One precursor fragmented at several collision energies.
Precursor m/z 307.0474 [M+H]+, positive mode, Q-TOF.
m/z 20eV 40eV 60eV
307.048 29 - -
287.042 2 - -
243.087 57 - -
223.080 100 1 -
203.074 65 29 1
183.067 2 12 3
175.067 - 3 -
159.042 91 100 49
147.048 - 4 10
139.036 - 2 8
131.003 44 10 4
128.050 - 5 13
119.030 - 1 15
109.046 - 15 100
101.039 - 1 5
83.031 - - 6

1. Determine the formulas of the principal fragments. 159.042 C8H6F3+; 131.003 C2H3N4OS+
2. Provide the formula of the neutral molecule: C10H9F3N4O2S
3. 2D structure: O=S(=O)(Cc1ccccc1C(F)(F)F)Nc1nnc[nH]1
